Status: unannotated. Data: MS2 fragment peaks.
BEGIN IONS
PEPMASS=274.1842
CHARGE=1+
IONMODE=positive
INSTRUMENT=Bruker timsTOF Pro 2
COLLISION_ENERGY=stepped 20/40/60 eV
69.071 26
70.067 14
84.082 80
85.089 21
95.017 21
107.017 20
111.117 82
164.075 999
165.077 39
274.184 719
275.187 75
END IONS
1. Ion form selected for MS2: [M+H]+
2. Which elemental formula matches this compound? C14H27NO2S
3. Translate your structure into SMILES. CCC1CCC(N(CCS(C)(=O)=O)C2CC2)CC1
